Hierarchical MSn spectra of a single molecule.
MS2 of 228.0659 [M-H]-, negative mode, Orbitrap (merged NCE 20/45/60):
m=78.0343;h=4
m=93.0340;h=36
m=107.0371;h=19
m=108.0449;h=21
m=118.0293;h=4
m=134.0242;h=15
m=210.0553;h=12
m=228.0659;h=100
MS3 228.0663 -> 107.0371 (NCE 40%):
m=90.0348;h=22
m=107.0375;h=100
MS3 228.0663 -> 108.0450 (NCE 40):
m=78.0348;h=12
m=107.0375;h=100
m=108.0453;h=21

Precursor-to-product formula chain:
C13H10NO3- -(C7H5O2)-> C6H5NO-
C13H10NO3- -(C7H4O2)-> C6H6NO-
Question: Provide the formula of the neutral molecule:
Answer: C13H11NO3
Question: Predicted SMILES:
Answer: O=C(Nc1ccc(O)cc1)c1ccccc1O
Question: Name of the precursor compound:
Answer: osalmid
